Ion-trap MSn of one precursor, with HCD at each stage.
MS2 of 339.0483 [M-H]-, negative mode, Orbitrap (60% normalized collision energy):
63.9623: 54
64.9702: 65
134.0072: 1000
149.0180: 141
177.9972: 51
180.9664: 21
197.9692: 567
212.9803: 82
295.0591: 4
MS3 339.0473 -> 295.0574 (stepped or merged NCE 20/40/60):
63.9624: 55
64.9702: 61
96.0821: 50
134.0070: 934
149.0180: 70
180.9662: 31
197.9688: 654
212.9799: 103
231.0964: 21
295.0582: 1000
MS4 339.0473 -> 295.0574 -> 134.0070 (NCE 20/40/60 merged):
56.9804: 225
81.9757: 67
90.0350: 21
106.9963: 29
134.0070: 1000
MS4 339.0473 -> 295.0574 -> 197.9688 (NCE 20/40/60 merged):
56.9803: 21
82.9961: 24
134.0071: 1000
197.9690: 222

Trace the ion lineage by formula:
C14H15N2O4S2- -(CO2)-> C13H15N2O2S2- -(C6H11NO2S)-> C7H4NS-
C14H15N2O4S2- -(CO2)-> C13H15N2O2S2- -(C6H11N)-> C7H4NO2S2-
Q: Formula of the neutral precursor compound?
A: C14H16N2O4S2
Q: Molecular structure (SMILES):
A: CCC1C(C(=O)O)CCN1S(=O)(=O)c1cnc2ccsc2c1
